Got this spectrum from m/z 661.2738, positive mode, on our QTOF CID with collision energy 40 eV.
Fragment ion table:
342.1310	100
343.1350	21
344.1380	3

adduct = [2M+Na]+
formula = C17H21NO5
